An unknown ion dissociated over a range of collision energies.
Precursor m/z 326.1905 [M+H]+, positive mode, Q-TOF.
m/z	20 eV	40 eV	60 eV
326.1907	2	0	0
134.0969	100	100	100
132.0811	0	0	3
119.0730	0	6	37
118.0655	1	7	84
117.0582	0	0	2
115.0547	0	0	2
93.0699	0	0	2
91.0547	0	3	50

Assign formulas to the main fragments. 134.0969 C9H12N+; 119.0730 C8H9N+; 118.0655 C8H8N+; 91.0547 C7H7+
Empirical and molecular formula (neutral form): C16H27N3O2S
Compound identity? N-[(1-{[2-(dimethylamino)phenyl]methyl}piperidin-2-yl)methyl]methanesulfonamide
SMILES: O=S(C)(=O)NCC1CCCCN1Cc1ccccc1N(C)C
